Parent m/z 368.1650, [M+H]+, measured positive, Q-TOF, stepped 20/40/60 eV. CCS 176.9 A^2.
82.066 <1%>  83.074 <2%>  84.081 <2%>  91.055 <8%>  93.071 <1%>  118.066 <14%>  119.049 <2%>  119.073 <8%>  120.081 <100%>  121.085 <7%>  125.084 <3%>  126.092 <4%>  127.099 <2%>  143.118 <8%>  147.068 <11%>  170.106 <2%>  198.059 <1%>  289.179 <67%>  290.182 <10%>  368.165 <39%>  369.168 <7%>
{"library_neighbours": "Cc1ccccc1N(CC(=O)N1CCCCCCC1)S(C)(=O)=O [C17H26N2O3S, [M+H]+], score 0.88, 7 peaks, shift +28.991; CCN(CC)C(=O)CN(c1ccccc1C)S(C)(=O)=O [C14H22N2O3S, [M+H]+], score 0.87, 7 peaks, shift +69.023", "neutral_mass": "367.1566", "formula": "C17H25N3O4S", "groups": "amide; aniline nitrogen; sulfonamide; benzene ring; piperidine", "smiles": "CC(=O)N1CCC(NC(=O)CN(c2ccccc2C)S(C)(=O)=O)CC1"}
